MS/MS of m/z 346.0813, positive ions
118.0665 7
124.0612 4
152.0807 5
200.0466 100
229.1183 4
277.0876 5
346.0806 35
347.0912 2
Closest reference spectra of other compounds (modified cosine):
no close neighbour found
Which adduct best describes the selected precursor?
[M+Na]+
What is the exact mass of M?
323.0915
Which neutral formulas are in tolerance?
C14H14FN3O5 (+1.0 ppm), C7H20ClFN5O4P (-1.4 ppm), C12H16F3N3O2S (+1.7 ppm), C9H15ClFN7O3 (+3.7 ppm), C14H17N3O4S (-5.9 ppm); 63 CHNOPSFCl formulas within 10 ppm
Chemical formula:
C12H16F3N3O2S
What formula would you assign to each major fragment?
277.0876 C11H16N3NaO2S+; 200.0466 C5H11N3NaO2S+
What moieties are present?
urea; benzene ring; trifluoromethyl
SMILES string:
CCNC(=O)NCCN=S(=O)(c1ccccc1)C(F)(F)F
MS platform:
Bruker timsTOF Pro 2
Which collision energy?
20/40/60 eV combined
Collision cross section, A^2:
174.7
